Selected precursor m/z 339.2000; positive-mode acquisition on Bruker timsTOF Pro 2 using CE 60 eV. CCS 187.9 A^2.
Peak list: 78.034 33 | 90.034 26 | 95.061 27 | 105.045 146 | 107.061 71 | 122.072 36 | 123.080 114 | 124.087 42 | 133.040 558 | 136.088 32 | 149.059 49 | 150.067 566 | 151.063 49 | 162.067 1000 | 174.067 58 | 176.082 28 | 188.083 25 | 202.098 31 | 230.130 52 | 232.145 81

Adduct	[M+H]+
Neutral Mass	338.1918
Precursor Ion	C17H25F2N4O+
Fragments	232.145 C13H18N3O+, 162.067 C8H8N3O+, 150.067 C7H8N3O+, 133.040 C7H5N2O+, 107.061 C6H7N2+
Formula	C17H24F2N4O
Rdbe	7
Groups	aniline nitrogen; urea; pyridine; piperidine
Smiles	Cc1cc(NC(=O)NC2CC(F)(F)C2)cnc1N1CCCCC1C
